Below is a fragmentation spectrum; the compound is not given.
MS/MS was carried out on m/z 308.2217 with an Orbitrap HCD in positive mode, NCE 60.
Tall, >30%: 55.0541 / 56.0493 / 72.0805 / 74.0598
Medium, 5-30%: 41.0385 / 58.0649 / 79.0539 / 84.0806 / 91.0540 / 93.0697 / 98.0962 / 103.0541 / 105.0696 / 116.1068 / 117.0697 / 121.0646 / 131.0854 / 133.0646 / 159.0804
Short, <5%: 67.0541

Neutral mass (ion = [M+H]+): 308.2217 - 1.0073 = 307.2144 Da.
Against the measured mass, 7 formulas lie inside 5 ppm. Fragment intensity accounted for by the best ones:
C18H29NO3 -1.0 ppm, 99%
C12H30N5O2P +2.3 ppm, 75%
C11H29N7OS -3.3 ppm, 75%
C11H26FN7O2 +4.0 ppm, 75%
Most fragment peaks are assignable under C18H29NO3, so it is kept (-1.0 ppm, RDBE 5).
Consistent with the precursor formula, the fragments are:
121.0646 C8H9O+, loss of C10H21NO2
74.0598 C3H8NO+, loss of C15H22O2
72.0805 C4H10N+, loss of C14H20O3
56.0493 C3H6N+, loss of C15H24O3
55.0541 C4H7+, loss of C14H23NO3
Which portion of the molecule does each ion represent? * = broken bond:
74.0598 *CC(O)CN*
72.0805 *CNC(C)C
56.0493 *NC(C)C
55.0541 *CC1CC1
What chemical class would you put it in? Tyrosols and derivatives
Identification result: Levobetaxolol (C18H29NO3) with SMILES C(Cc1ccc(OCC(O)CNC(C)C)cc1)OCC1CC1.
